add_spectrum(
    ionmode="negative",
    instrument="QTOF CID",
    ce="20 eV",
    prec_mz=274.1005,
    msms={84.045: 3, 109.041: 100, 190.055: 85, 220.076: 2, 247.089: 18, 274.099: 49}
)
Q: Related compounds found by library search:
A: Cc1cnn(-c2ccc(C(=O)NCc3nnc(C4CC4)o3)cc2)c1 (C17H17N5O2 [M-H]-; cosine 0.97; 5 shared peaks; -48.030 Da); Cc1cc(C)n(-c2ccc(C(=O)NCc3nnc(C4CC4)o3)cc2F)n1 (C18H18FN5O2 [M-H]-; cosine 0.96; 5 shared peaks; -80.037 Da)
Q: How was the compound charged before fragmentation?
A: [M-H]-
Q: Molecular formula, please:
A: C14H14FN3O2
Q: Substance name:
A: N-[(5-cyclopropyl-1,3,4-oxadiazol-2-yl)methyl]-3-fluoro-5-methylbenzamide
Q: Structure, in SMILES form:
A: Cc1cc(F)cc(C(=O)NCc2nnc(C3CC3)o2)c1
